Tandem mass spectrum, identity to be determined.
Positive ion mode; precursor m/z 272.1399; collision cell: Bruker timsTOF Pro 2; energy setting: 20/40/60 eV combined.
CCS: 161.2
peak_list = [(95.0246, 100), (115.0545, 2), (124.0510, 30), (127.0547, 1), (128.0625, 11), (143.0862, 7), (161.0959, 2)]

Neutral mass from [M+H]+: 272.1399 - 1.0073 = 271.1326 Da.
Candidates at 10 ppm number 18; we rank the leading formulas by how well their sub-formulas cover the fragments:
C15H17N3O2 +2.0 ppm, 100%
C8H14FN9O +7.7 ppm, 100%
C12H18FN3O3 -2.2 ppm, 93%
C13H22NO3P -4.1 ppm, 93%
C10H18ClN7 +5.2 ppm, 86%
Tie-break: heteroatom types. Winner C15H17N3O2 (+2.0 ppm, RDBE 9); runner-up C8H14FN9O needs more element kinds.
Proposed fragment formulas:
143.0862 C11H11+, loss of C4H7N3O2
128.0625 C10H8+, loss of C5H10N3O2
124.0510 C5H6N3O+, loss of C10H12O
95.0246 C4H3N2O+, loss of C11H15NO
Portions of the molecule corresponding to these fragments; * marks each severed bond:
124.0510 *CNC(=O)c1cc[nH]n1
95.0246 *C(=O)c1cc[nH]n1
Answer: C15H17N3O2, C1CC(CNC(=O)c2cc[nH]n2)C(c2ccccc2)O1
Isomers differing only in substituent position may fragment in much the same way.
